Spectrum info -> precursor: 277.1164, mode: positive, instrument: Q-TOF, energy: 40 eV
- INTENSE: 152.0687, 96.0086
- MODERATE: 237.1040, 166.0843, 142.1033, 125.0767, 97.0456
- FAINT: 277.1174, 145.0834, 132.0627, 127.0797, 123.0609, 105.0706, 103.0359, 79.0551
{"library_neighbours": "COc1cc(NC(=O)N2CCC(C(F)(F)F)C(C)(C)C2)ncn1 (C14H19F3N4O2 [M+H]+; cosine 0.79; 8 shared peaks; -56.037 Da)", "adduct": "[M+H]+", "formula": "C12H15F3N2O2", "precursor_ion": "C12H16F3N2O2+", "smiles": "CC1(C)CN(C(=O)c2ccon2)CCC1C(F)(F)F"}
